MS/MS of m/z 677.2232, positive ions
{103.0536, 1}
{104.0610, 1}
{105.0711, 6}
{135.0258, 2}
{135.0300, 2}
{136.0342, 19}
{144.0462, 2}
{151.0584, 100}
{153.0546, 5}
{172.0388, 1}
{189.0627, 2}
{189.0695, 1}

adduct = [2M+H]+
formula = C19H18N2O2S
fragments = 151.0584 C9H11S+; 105.0711 C8H9+
smiles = CSCC(NC(=O)c1cc2ccccc2c(=O)[nH]1)c1ccccc1
instrument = Bruker timsTOF Pro 2
collision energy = 60 eV
ccs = 271.1
